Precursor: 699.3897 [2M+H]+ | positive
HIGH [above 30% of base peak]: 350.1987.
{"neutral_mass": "349.1903", "formula": "C20H23N5O", "fragments": "350.1987 C20H24N5O+", "instrument": "Bruker timsTOF Pro 2", "collision_energy": "40 eV", "ccs": "272.2"}
